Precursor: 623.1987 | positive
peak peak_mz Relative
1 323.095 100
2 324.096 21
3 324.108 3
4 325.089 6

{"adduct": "[2M+Na]+", "formula": "C15H16N4OS", "precursor_ion": "C30H32N8NaO2S2+", "instrument": "Bruker timsTOF Pro 2", "collision_energy": "20 eV", "ccs": "237.9"}
